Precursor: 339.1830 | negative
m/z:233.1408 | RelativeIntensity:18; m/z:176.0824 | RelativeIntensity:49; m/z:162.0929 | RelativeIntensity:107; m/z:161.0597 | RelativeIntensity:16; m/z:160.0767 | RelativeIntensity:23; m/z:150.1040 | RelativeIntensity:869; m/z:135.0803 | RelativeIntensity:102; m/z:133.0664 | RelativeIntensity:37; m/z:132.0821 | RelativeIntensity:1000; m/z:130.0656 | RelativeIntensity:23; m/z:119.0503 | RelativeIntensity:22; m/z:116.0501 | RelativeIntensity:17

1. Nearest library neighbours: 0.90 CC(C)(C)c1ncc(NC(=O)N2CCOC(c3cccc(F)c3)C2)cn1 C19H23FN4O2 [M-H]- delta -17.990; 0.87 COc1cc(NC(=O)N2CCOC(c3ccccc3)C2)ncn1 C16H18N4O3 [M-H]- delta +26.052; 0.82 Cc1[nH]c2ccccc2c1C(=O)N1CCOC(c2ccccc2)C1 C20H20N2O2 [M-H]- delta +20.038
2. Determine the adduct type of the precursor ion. [M-H]-
3. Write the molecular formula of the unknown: C19H24N4O2
4. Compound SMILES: CC(C)(C)c1ncc(NC(=O)N2CCOC(c3ccccc3)C2)cn1
5. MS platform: Bruker timsTOF Pro 2
6. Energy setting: 40 eV
7. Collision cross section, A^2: 195.1
